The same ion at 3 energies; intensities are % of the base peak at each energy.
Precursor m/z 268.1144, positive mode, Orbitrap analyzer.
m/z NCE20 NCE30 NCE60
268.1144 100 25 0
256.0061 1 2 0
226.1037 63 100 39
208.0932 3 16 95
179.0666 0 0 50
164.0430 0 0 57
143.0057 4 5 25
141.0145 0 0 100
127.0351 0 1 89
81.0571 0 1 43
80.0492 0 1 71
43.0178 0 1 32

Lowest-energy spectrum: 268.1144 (C14H16F2NO2+) on top. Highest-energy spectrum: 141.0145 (C7H3F2O+) on top.
Precursor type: [M+H]+
Note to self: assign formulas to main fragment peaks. 226.1037 C12H14F2NO+; 208.0932 C12H12F2N+; 179.0666 C11H9F2+; 164.0430 C10H6F2+; 141.0145 C7H3F2O+; 127.0351 C7H5F2+; 81.0571 C5H7N+; 80.0492 C5H6N+
Based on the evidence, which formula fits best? C14H15F2NO2
Structural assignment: Fc1cc(F)ccc1C(=O)C1CCN(C(C)=O)CC1
